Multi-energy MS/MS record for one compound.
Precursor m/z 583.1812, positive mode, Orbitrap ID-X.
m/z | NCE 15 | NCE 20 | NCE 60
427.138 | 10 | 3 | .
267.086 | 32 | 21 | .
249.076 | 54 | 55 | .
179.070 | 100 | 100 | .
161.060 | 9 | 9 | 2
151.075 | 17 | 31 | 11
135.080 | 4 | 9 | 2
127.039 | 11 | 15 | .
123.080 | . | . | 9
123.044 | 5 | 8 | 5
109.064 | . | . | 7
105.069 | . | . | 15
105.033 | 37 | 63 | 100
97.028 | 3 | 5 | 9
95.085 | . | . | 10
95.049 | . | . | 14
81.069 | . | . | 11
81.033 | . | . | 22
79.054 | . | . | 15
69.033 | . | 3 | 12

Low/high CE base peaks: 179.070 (C10H11O3+) / 105.033 (C7H5O+).
Precursor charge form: [M+H-H2O]+
Identify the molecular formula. C30H32O13
Class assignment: Prenol lipids
In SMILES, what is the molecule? CC12CC3(O)OC(O1)C1(COC(=O)c4ccc(O)cc4)C3CC21OC1OC(COC(=O)c2ccccc2)C(O)C(O)C1O
Identified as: Benzoyloxypaeoniflorin
